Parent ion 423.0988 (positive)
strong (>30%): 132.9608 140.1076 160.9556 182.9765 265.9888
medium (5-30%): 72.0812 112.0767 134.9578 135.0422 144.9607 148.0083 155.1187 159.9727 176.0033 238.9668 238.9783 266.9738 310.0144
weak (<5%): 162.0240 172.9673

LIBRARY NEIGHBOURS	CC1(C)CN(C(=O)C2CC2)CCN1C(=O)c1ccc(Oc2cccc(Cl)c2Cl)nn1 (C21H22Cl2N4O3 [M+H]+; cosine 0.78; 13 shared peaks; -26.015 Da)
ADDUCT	[M+H]+
NEUTRAL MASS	422.0912
CANDIDATE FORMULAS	C19H20Cl2N4O3 (+0.7 ppm), C18H20ClN4O4P (+1.1 ppm), C14H20Cl2F4N4O2 (+3.7 ppm); 269 CHNOPSFCl formulas within 10 ppm
FORMULA	C19H20Cl2N4O3
PRECURSOR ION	C19H21Cl2N4O3+
FRAGMENTS	265.9888 C11H6Cl2N3O+; 140.1076 C8H14NO+; 132.9608 C5H3Cl2+
NAME	4-[6-(2,3-dichlorophenoxy)pyridazine-3-carbonyl]-1-ethyl-3,3-dimethylpiperazin-2-one
SMILES	CCN1CCN(C(=O)c2ccc(Oc3cccc(Cl)c3Cl)nn2)C(C)(C)C1=O
INSTRUMENT	Bruker timsTOF Pro 2
COLLISION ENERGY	60 eV
CCS	202.8
